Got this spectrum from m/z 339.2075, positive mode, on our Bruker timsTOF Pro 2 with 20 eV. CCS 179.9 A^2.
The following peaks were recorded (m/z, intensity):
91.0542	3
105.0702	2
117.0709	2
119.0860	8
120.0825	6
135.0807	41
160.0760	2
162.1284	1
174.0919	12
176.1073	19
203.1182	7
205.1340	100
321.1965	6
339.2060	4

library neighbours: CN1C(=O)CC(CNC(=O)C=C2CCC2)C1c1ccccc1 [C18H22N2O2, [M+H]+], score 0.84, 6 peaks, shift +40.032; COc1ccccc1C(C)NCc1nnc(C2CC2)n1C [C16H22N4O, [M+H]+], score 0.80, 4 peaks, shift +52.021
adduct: [M+H]+
candidate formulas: C21H26N2O2 (+2.4 ppm), C11H24F2N8O2 (+3.5 ppm), C16H27ClN6 (+4.9 ppm), C26H26 (-9.5 ppm); 30 CHNOPSFCl formulas within 10 ppm
formula: C21H26N2O2
groups: lactam; alcohol; secondary amine; benzene ring
smiles: CC(NCC1CC(=O)N(C)C1c1ccccc1)c1cccc(CO)c1
